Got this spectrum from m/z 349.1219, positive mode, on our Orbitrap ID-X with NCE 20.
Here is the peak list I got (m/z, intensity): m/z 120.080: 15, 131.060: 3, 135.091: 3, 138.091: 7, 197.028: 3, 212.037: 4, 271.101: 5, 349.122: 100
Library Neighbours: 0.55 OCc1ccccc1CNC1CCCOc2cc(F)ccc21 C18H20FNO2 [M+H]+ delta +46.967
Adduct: [M+H]+
Candidate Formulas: C17H26ClFS2 (-0.6 ppm), C17H20N2O4S (+0.7 ppm), C10H17F5N6S (-2.7 ppm), C15H25O5PS (-4.0 ppm), C22H17FO3 (-4.4 ppm); 49 CHNOPSFCl formulas within 5 ppm
Formula: C17H20N2O4S
Fragments: 212.037 C9H10NO3S+, 120.080 C8H10N+
Smiles: CCc1cccnc1CNS(=O)(=O)c1cc(C(=O)O)cc(C)c1C
